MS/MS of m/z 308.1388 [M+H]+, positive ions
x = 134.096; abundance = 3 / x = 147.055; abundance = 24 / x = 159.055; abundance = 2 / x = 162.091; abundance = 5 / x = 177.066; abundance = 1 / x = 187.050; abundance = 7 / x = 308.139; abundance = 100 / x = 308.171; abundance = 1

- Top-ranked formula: C18H17N3O2
- Assigned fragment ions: 187.050 C10H7N2O2+; 162.091 C10H12NO+; 147.055 C8H7N2O+
- Neutral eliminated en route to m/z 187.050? C8H11N
- Any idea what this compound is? N-(2,5-dimethylphenyl)-2-(4-oxo-3(4H)-quinazolinyl)acetamide
- Give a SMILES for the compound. Cc1ccc(C)c(NC(=O)Cn2cnc3ccccc3c2=O)c1
- Instrument: Orbitrap ID-X
- CE: NCE 20%
